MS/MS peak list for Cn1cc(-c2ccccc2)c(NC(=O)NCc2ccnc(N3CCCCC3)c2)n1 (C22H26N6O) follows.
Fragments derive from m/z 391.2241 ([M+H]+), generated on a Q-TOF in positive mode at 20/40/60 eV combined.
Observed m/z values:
mass/charge, Abund, Ion
150.066, 43, C7H8N3O+
162.067, 190, C8H8N3O+
174.103, 192, C10H12N3+
175.121, 132, 
176.129, 32, C11H16N2+
188.082, 63, C10H10N3O+
190.134, 28, C11H16N3+
192.150, 233, C11H18N3+
200.082, 25, C11H10N3O+
216.113, 173, C12H14N3O+
218.130, 998, C12H16N3O+
391.226, 1000, C22H27N6O+
